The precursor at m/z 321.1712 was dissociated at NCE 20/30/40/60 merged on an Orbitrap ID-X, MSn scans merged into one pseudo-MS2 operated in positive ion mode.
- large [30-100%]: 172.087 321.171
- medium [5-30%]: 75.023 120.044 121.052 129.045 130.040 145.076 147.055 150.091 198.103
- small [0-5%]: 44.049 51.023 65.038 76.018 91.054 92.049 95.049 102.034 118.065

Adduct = [M+H]+
Formula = C19H20N4O
Groups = methoxy; aniline nitrogen; benzene ring; piperazine
Smiles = COc1ccccc1N1CCN(c2cnc3ccccc3n2)CC1
